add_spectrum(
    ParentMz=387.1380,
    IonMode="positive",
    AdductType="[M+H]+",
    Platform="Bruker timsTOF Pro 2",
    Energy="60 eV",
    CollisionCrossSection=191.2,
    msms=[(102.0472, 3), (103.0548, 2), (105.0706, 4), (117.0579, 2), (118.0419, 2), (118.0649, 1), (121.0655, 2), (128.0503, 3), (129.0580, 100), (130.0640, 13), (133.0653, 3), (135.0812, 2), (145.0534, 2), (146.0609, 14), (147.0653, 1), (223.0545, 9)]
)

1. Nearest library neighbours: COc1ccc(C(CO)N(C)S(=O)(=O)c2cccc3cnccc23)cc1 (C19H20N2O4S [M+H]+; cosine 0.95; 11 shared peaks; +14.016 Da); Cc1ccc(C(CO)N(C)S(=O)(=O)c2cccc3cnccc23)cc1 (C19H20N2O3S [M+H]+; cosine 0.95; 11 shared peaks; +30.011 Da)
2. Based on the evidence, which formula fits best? C20H22N2O4S
3. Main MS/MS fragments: 146.0609 C9H8NO+, 129.0580 C9H7N+, 105.0706 C8H9+
4. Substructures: methoxy; sulfonamide; benzene ring; pyridine
5. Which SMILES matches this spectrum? COCC(c1ccc(OC)cc1)N(C)S(=O)(=O)c1cccc2cnccc12
6. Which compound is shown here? N-[2-methoxy-1-(4-methoxyphenyl)ethyl]-N-methylisoquinoline-5-sulfonamide
